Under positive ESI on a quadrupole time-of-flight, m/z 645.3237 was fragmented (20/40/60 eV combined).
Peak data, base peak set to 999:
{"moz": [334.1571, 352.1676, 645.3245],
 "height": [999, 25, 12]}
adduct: [2M+Na]+
formula: C15H25N3O2S
